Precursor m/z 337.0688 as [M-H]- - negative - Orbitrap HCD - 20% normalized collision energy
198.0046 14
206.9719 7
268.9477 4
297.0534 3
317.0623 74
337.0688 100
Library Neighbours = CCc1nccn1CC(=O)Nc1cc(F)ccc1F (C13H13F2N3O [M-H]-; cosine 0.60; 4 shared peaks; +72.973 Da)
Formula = C12H14ClF3N4O2
Fragments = 317.0623 C12H12ClF2N4O2-; 198.0046 C5H4ClF3N3-
Neutral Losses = FH (hydrogen fluoride) to 317.0623
Rdbe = 6
Smiles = O=C(CC1CCCC(=O)N1)Nc1nn(CC(F)(F)F)cc1Cl
